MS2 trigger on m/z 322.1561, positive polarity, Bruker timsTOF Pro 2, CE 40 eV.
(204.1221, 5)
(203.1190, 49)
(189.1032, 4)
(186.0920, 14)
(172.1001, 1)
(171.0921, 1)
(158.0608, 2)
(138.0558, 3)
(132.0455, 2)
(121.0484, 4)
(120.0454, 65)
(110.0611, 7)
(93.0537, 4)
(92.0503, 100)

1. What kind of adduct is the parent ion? [M+H]+
2. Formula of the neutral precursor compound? C19H19N3O2
3. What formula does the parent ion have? C19H20N3O2+
4. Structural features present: amide; benzene ring; pyridine; piperidine
5. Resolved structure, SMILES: Cc1ccc(C(=O)N2CCCCC2c2nc3ccccc3o2)nc1
6. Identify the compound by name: 2-[1-(5-methylpyridine-2-carbonyl)piperidin-2-yl]-1,3-benzoxazole
